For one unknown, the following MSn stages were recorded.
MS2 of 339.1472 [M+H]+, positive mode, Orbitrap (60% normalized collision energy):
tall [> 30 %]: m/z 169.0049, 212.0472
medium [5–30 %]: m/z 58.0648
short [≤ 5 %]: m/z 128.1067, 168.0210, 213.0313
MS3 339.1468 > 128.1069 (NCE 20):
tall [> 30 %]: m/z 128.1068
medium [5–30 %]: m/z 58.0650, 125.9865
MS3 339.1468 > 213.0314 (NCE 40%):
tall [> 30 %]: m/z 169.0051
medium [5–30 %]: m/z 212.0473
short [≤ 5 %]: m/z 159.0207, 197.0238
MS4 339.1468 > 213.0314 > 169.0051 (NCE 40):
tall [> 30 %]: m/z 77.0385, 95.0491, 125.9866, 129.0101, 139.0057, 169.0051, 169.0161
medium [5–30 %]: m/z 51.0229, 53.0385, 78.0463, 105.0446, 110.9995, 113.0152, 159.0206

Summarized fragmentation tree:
C17H24ClN2O3+ -(C10H10ClNO2)-> C7H14NO+
C17H24ClN2O3+ -(C7H14N2)-> C10H10ClO3+ -(C2H4O)-> C8H6ClO2+
Formula: C17H23ClN2O3
Smiles: CCN1CCC2(CC1)OCCN2C(=O)c1ccc(OC)c(Cl)c1
Name: 4-(3-chloro-4-methoxybenzoyl)-8-ethyl-1-oxa-4,8-diazaspiro[4.5]decane
